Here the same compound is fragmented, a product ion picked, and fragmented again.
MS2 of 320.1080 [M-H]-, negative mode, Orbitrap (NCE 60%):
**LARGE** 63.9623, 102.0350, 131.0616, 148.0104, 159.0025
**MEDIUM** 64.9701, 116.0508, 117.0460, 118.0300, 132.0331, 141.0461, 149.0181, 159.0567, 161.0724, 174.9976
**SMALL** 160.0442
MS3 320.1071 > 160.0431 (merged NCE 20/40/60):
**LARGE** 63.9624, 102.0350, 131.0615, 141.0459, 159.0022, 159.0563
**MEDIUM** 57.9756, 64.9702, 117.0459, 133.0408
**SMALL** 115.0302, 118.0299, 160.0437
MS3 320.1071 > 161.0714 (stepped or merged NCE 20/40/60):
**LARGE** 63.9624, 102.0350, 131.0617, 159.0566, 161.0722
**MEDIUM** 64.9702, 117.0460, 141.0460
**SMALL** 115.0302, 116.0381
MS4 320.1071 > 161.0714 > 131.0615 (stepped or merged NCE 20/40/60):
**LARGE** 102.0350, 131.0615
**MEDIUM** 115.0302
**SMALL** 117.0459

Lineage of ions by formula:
C15H18N3O3S- -(C9H8N2O)-> C6H10NO2S-
C15H18N3O3S- -(C6H9NO2S)-> C9H9N2O- -(CH2O)-> C8H7N2-
Elemental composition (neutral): C15H19N3O3S
Write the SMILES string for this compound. N#Cc1ccc(S(=O)(=O)N2CCCC3CC32)c(NCCO)c1
